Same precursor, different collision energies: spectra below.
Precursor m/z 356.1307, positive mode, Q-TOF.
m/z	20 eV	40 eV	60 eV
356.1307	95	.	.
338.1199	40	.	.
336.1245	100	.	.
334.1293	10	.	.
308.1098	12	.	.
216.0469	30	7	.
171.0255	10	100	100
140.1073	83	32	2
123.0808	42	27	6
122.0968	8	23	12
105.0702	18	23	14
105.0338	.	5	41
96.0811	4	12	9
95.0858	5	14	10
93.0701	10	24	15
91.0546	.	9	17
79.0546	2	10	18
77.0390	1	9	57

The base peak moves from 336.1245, C17H19FNO5+, at the lowest energy to 171.0255, C8H5F2O2+, at the highest.
Question: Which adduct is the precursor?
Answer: [M+H]+
Question: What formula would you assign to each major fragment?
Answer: 338.1199 C17H18F2NO4+; 336.1245 C17H19FNO5+; 308.1098 C16H16F2NO3+; 216.0469 C9H8F2NO3+; 171.0255 C8H5F2O2+; 140.1073 C8H14NO+; 123.0808 C8H11O+; 122.0968 C8H12N+
Question: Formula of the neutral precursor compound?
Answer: C17H19F2NO5
Question: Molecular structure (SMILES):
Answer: O=C(Cc1ccc2c(c1)OC(F)(F)O2)NC1CC(O)C12CCOCC2
